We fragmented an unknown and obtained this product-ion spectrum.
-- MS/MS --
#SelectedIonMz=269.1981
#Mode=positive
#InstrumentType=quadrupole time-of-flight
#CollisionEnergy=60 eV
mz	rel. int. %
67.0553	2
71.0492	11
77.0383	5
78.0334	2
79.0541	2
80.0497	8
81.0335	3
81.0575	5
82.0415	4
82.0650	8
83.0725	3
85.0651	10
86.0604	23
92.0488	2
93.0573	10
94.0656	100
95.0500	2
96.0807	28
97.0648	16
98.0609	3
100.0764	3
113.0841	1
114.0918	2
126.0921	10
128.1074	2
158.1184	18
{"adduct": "[M+H]+", "formula": "C13H24N4O2", "smiles": "CCCn1ncnc1CN1CC(OC)CC1COC"}
